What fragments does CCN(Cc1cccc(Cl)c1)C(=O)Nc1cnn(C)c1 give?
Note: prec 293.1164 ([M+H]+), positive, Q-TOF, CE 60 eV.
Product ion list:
69.0450 49 C3H5N2+
79.0295 7 C4H3N2+
81.0448 39 C4H5N2+
82.0525 26 C4H6N2+
83.0243 3 C3H3N2O+
89.0389 32 C7H5+
90.0462 11 C7H6+
96.0558 18 C4H6N3+
97.0401 20 C4H5N2O+
98.9998 14
107.0244 13 C5H3N2O+
109.0270 15
124.0509 100 C5H6N3O+
125.0156 89 C7H6Cl+
Ion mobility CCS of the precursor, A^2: 173.0
